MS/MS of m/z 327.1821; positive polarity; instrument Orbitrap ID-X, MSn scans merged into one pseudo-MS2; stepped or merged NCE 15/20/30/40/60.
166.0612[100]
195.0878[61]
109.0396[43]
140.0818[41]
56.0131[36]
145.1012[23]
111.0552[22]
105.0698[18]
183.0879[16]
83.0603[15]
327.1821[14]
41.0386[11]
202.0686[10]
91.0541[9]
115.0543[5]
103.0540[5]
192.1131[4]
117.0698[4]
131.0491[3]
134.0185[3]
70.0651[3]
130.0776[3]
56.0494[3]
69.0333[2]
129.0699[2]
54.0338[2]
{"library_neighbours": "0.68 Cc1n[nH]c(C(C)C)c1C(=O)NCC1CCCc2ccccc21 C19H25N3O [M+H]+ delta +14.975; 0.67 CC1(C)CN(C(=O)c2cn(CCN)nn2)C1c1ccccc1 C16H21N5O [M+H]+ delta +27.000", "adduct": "[M+H]+", "formula": "C18H22N4O2", "fragments": "195.0878 C8H11N4O2+, 166.0612 C7H8N3O2+, 109.0396 C5H5N2O+", "diagnostic_ions": "91.0541 = benzyl/tropylium", "smiles": "CC1(C)CN(C(=O)NCc2nc(C3CC3)no2)C1c1ccccc1"}
